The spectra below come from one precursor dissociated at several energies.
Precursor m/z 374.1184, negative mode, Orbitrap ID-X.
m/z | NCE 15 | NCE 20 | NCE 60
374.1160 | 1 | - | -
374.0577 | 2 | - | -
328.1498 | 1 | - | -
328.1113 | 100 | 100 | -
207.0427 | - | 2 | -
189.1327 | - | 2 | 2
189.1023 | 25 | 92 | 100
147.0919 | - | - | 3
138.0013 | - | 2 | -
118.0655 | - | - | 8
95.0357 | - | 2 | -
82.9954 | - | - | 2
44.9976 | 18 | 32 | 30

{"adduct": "[M+HCOO]-", "fragments": "328.1113 C17H18N3O2S-", "formula": "C17H19N3O2S", "smiles": "CC(=O)N1CCc2ccc(NC(=O)NCc3cccs3)cc2C1"}
